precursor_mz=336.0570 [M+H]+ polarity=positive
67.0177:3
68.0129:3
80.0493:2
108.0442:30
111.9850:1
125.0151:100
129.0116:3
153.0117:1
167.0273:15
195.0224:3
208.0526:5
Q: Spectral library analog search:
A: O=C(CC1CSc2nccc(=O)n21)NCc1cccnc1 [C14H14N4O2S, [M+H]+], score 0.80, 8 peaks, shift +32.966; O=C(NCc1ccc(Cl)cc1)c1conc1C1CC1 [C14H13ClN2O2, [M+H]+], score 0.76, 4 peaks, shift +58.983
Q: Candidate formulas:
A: C9H13ClF3N3O5 (+0.4 ppm), C15H14ClN3O2S (+0.6 ppm), C8H5F4N9O2 (-1.5 ppm); 47 CHNOPSFCl formulas within 5 ppm
Q: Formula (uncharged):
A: C15H14ClN3O2S
Q: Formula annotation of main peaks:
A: 208.0526 C11H11ClNO+; 167.0273 C7H7N2OS+; 125.0151 C7H6Cl+; 68.0129 C3H2NO+
Q: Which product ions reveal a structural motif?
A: 125.0151 = chlorobenzyl
Q: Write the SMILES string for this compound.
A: O=C(CC1CSc2nccc(=O)n21)NCc1ccccc1Cl
Q: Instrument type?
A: Orbitrap ID-X
Q: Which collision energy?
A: NCE 60
